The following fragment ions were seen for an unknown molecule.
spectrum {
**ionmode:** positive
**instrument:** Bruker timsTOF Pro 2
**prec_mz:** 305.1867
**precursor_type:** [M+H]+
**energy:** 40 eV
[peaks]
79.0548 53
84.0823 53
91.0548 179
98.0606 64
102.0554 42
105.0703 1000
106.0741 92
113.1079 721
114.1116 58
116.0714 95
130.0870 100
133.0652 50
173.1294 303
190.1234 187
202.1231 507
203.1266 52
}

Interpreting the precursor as [M+H]+ gives M = 305.1867 - 1.0073, i.e. 304.1794 Da.
10 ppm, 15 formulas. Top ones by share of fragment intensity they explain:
C17H24N2O3 +2.4 ppm, 95%
C11H25N6O2P +5.8 ppm, 95%
C10H21FN8O2 +7.5 ppm, 95%
Tie-break: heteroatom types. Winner C17H24N2O3 (+2.4 ppm, RDBE 7); runner-up C11H25N6O2P needs more element kinds.
Main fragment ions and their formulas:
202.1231 C13H16NO+, loss of C4H9NO2
190.1234 C12H16NO+, loss of C5H9NO2
173.1294 C8H17N2O2+, loss of C9H8O
130.0870 C6H12NO2+, loss of C11H13NO
113.1079 C6H13N2+, loss of C11H12O3
105.0703 C8H9+, loss of C9H16N2O3
91.0548 C7H7+, loss of C10H18N2O3; benzyl/tropylium
Substructure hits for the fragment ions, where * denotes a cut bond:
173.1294 *N1CCCN(CCC(=O)O)CC1
113.1079 *CN1CCCN(*)CC1
105.0703 *CCc1ccccc1
91.0548 *Cc1ccccc1
Our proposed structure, O=C(O)CCN1CCCN(C(=O)CCc2ccccc2)CC1, matches the formula C17H24N2O3.
